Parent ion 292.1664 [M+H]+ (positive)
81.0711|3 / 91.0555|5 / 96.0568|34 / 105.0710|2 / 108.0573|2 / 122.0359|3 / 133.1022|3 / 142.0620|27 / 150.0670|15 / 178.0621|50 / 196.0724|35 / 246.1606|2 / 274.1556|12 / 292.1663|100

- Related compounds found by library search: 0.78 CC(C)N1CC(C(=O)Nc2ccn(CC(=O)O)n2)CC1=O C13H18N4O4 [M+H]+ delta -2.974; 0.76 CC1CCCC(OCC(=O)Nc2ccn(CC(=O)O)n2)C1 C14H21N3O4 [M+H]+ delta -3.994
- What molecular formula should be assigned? C15H21N3O3
- Product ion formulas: 274.1556 C15H20N3O2+, 196.0724 C8H10N3O3+, 178.0621 C8H8N3O2+, 150.0670 C7H8N3O+, 142.0620 C5H8N3O2+, 96.0568 C4H6N3+, 91.0555 C7H7+
- Identify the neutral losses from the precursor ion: H2O (water) to 274.1556
- 2D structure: O=C(O)Cn1ccc(NC(=O)C2CC2C2CCCCC2)n1
- Name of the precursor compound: 2-[3-(2-cyclohexylcyclopropaneamido)-1H-pyrazol-1-yl]acetic acid
- Instrument: Bruker timsTOF Pro 2
- CE: 20/40/60 eV combined
- Collision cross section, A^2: 179.5
